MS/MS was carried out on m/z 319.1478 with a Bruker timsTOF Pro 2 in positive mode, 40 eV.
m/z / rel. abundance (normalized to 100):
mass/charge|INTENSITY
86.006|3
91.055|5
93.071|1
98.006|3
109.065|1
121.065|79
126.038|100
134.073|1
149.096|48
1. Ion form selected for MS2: [M+H]+
2. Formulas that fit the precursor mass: C17H22N2O2S (+1.0 ppm), C22H19FO (-4.6 ppm), C12H22F4N2OS (+5.1 ppm), C14H26N2O2S2 (-9.6 ppm); 45 CHNOPSFCl formulas within 10 ppm
3. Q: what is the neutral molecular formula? C17H22N2O2S
4. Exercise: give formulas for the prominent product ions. 149.096 C10H13O+; 126.038 C6H8NS+; 121.065 C8H9O+; 91.055 C7H7+
5. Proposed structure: c1cc(OC)ccc1C(CC)C(=O)NC(C)(C)c1nccs1
